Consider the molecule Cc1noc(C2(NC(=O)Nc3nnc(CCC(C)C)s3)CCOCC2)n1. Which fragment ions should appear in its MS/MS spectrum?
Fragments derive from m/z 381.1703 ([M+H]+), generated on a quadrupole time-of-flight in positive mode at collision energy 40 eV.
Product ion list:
Big peaks (above 30% of base peak) at m/z 198.0702.
Mid-size peaks (5-30%) at m/z 100.0762	172.0906.
Small peaks (below 5%) at m/z 81.0705.
